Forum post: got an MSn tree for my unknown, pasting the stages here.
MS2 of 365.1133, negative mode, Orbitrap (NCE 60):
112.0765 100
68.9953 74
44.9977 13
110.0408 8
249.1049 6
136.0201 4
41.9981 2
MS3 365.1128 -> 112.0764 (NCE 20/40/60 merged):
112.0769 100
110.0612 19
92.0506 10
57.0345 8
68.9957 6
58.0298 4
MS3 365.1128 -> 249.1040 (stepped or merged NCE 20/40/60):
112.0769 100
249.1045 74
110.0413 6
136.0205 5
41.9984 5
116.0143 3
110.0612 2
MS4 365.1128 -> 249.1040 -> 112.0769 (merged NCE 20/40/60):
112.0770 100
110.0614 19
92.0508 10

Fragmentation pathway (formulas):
C15H17F4N2O4- -(C9H7F4NO3)-> C6H10NO-
C15H17F4N2O4- -(C2H3F3O2)-> C13H14FN2O2- -(C7H4FNO)-> C6H10NO-
Adduct	[M+HCOO]-
Formula	C14H16F4N2O2
Smiles	O=C(Nc1cccc(F)c1)N1CCC(C(O)C(F)(F)F)CC1
